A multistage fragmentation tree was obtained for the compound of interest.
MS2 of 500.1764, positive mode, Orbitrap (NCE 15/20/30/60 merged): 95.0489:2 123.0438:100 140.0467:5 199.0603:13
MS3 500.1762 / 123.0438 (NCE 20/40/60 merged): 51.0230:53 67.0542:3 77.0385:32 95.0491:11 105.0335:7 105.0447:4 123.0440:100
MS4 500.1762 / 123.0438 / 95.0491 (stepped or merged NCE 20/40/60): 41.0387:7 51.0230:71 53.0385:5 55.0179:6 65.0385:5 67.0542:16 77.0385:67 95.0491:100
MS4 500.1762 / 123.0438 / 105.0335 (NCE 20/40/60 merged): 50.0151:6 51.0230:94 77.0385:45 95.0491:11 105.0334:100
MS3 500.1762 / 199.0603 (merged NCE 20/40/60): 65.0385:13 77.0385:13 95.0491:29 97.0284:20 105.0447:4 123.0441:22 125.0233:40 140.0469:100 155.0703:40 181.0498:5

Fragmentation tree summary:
C22H30NO12+, minus C15H23NO10 gives C7H7O2+, minus CO gives C6H7O+
C22H30NO12+, minus C15H23NO10 gives C7H7O2+, minus H2O gives C7H5O+
C22H30NO12+, minus C13H19NO7 gives C9H11O5+
adduct	[M+NH4]+
formula	C22H26O12
class	Hydrolyzable tannins
smiles	COc1cc(C(=O)OCc2ccc(OC3OC(CO)C(O)C(O)C3O)c(O)c2)cc(OC)c1O
